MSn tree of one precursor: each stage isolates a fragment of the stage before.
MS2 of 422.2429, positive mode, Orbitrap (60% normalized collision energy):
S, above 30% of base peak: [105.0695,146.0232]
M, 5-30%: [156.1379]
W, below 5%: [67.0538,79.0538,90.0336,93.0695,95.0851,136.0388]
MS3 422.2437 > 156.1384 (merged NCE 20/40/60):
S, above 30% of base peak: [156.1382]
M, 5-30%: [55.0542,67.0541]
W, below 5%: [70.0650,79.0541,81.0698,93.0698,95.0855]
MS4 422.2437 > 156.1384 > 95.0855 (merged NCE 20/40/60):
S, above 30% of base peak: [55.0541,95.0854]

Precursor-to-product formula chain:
C25H32N3O3+ -(C16H14N2O2)-> C9H18NO+ -(C2H7NO)-> C7H11+
Anyone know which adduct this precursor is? [M+H]+. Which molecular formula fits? C25H31N3O3. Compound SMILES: O=C(NCCc1ccccc1)c1ccc(NC(=O)N2CCC(C3CCOCC3)C2)cc1.
